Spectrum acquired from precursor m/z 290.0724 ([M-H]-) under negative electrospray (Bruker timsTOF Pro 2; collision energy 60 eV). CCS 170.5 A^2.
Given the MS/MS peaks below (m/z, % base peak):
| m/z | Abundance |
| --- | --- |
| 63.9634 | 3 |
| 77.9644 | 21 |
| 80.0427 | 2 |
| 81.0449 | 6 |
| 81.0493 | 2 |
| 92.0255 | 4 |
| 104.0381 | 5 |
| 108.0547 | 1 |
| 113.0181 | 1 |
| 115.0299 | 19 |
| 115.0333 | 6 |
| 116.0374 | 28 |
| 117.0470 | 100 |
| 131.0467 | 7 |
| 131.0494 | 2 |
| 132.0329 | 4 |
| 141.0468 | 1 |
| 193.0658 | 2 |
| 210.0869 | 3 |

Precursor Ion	C12H12N5O2S-
Fragments	117.0470 C7H5N2-, 116.0374 C7H4N2-, 115.0299 C7H3N2-, 81.0449 C4H5N2-, 77.9644 NO2S-
Formula	C12H13N5O2S
Rdbe	9
Groups	aniline nitrogen; nitrile; sulfonamide; benzene ring; pyrazole
Smiles	Cn1cc(CNc2ccc(S(N)(=O)=O)cc2C#N)cn1
